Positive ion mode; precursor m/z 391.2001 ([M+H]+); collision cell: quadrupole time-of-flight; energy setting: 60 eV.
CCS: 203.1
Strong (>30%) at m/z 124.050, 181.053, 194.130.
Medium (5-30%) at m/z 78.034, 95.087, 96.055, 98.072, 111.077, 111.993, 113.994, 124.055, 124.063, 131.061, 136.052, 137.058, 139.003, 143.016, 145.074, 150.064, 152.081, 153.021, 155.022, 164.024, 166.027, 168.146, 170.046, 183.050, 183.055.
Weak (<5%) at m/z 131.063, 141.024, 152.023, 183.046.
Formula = C19H27ClN6O
Smiles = CC(C)CCc1cc(NC(=O)NC2CCN(c3ncccc3Cl)C2)n(C)n1
Name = 1-[1-(3-chloropyridin-2-yl)pyrrolidin-3-yl]-3-[1-methyl-3-(3-methylbutyl)-1H-pyrazol-5-yl]urea
